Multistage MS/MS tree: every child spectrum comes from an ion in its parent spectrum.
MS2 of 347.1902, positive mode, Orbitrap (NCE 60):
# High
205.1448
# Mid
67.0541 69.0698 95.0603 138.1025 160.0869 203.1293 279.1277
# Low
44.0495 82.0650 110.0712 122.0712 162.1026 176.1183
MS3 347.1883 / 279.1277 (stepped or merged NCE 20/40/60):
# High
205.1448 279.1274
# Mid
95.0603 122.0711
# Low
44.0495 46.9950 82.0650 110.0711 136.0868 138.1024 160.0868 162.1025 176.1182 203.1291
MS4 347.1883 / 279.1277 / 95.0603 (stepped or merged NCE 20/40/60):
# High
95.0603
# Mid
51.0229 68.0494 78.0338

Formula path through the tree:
C18H27N4OS+, minus C5H8 gives C13H19N4OS+, minus C8H12N2OS gives C5H7N2+
adduct	[M+H]+
formula	C18H26N4OS
smiles	Cc1ccc(N2CC3CN(C(=O)CSC4CCCC4)CC3C2)nn1
